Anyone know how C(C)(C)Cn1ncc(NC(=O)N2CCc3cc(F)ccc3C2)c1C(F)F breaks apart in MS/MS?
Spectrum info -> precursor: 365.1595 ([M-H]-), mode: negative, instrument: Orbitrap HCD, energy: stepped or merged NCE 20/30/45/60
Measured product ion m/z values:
strong (>30%): 297.152 325.147 365.159
medium (5-30%): 133.028 148.088 168.094 178.098 298.136
